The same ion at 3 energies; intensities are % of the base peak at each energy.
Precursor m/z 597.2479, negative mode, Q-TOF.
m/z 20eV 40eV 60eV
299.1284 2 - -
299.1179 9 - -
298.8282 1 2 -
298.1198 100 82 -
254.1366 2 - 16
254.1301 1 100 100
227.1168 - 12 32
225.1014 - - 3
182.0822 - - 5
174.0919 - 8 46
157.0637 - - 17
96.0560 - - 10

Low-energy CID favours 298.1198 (C16H16N3O3-), whereas high-energy CID favours 254.1301 (C15H16N3O-).
{"adduct": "[2M-H]-", "fragments": "298.1198 C16H16N3O3-, 254.1301 C15H16N3O-, 174.0919 C11H12NO-", "formula": "C16H17N3O3", "smiles": "O=C(O)Cn1cc(NC(=O)CC2CCc3ccccc32)cn1"}
